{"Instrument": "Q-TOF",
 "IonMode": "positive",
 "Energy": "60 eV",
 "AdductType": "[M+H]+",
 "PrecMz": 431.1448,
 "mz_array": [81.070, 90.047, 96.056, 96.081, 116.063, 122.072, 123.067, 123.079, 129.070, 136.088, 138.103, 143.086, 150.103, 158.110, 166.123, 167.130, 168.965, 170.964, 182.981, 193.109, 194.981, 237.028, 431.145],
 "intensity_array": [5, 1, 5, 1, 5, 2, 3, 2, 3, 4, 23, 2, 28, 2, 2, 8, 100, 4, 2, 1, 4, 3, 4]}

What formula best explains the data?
C21H27BrN4O
Degrees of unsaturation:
10
Compound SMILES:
O=C(NCc1nnc2n1CCCCC2)C1(c2cccc(Br)c2)CCCCC1
